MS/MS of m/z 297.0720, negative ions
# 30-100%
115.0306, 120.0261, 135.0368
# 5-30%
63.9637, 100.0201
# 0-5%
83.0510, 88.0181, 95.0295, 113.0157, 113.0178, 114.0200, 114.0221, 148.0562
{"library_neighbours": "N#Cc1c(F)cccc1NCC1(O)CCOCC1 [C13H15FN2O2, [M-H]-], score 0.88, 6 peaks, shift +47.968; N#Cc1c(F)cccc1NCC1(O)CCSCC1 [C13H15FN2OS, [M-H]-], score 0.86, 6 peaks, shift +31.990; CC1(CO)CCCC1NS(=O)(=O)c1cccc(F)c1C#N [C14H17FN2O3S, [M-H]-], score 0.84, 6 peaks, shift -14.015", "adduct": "[M-H]-", "neutral_mass": "298.0787", "candidate_formulas": "C13H15FN2O3S (+1.8 ppm), C18H12F2O2 (-4.2 ppm), C13H18ClF3S (+7.7 ppm), C10H19O8P (-8.3 ppm); 52 CHNOPSFCl formulas within 10 ppm", "formula": "C13H15FN2O3S", "groups": "sulfone, alcohol, aniline nitrogen, nitrile, benzene ring, aryl fluoride", "smiles": "N#Cc1c(F)cccc1NCC1(O)CCS(=O)(=O)CC1", "name": "2-fluoro-6-{[(4-hydroxy-1,1-dioxo-1lambda6-thian-4-yl)methyl]amino}benzonitrile", "instrument": "Bruker timsTOF Pro 2", "collision_energy": "60 eV", "ccs": "164.6"}
